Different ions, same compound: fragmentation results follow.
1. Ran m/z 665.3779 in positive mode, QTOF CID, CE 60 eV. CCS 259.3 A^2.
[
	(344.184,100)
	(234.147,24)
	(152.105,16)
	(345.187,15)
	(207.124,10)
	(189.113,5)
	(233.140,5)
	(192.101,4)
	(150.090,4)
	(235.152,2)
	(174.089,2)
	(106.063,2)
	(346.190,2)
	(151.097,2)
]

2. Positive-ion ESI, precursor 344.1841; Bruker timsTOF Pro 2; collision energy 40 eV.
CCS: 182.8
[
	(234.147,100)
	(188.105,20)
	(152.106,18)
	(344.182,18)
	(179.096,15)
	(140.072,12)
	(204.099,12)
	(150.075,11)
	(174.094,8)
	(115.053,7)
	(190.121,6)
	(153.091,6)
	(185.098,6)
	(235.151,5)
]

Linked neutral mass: 321.1943 from 665.3779 as [2M+Na]+; 321.1949 from 344.1841 as [M+Na]+
{"formula": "C18H27NO4", "fragments": "from the [M+Na]+ precursor, 234.147 C12H21NNaO2+, 188.105 C10H15NNaO+, 179.096 C10H13NO2+, 152.106 C7H15NNaO+, 140.072 C7H10NO2+", "smiles": "CCOCC1CCN(C(=O)C(Oc2ccccc2)C(C)(C)O)C1"}
